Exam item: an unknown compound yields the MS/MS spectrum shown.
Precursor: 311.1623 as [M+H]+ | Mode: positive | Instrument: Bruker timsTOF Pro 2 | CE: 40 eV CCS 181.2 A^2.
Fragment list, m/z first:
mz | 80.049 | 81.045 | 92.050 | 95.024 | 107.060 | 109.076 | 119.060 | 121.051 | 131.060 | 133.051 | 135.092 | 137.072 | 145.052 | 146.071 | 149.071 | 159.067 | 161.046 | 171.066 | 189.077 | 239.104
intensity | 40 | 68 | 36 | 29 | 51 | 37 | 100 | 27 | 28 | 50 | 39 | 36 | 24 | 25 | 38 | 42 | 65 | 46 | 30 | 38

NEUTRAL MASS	310.1542
PRECURSOR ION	C16H19N6O+
FORMULA	C16H18N6O
GROUPS	aniline nitrogen, nitrile, pyrazole
SMILES	N#Cc1cnc(NC2CCOC2c2cnn(CC3CC3)c2)cn1
